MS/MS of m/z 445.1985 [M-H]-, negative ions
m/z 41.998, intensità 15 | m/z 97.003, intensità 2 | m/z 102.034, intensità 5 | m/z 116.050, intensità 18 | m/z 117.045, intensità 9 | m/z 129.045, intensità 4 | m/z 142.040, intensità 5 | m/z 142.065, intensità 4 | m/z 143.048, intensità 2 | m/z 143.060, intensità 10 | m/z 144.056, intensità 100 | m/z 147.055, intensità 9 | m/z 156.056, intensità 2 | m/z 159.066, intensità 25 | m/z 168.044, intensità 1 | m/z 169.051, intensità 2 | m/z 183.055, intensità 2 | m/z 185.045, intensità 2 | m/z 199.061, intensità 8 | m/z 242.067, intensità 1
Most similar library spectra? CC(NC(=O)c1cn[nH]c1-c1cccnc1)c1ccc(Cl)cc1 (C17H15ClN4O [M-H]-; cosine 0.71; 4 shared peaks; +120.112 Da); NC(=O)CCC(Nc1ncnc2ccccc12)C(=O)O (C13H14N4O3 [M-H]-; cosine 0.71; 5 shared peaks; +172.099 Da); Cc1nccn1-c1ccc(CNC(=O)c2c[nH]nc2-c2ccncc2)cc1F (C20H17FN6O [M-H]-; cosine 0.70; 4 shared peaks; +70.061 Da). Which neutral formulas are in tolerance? C24H26N6O3 (-1.9 ppm), C21H36Cl2N4S (+4.5 ppm), C20H35Cl2F3N2O (-4.7 ppm); 85 CHNOPSFCl formulas within 5 ppm. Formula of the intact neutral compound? C24H26N6O3. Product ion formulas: 199.061 C10H7N4O-; 159.066 C8H7N4-; 144.056 C8H6N3-; 116.050 C8H6N-; 41.998 CNO-. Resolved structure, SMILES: CC(C)(C)OC(=O)NC(Cc1c[nH]c2ccccc12)C(=O)NNc1ncnc2ccccc12. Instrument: Orbitrap ID-X. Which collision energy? NCE 60.
